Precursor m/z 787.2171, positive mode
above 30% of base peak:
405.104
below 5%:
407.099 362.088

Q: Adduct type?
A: [2M+Na]+
Q: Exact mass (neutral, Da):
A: 382.1133
Q: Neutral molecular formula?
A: C16H22N4O3S2
Q: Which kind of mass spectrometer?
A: Bruker timsTOF Pro 2
Q: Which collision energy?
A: 40 eV
Q: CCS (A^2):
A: 252.3
